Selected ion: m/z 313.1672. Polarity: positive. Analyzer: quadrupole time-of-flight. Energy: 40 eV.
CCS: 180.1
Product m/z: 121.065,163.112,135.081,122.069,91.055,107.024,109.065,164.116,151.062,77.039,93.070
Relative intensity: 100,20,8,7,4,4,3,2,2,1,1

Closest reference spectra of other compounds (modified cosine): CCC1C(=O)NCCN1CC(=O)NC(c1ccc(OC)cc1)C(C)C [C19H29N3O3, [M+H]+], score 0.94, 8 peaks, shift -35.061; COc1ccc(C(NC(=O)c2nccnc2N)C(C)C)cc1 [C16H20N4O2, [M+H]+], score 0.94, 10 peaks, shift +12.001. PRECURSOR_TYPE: [M+H]+. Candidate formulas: C8H22FN8O2P (+3.8 ppm), C17H20N4O2 (+4.2 ppm), C12H18F2N8 (-7.4 ppm), C22H20N2 (-8.7 ppm), C14H26F2O3S (+9.1 ppm); 30 CHNOPSFCl formulas within 10 ppm. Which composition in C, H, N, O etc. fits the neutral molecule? C17H20N4O2. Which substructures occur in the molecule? methoxy; benzene ring; pyrimidine. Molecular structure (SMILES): COc1ccc(C(Nc2ncnc3onc(C)c23)C(C)C)cc1.
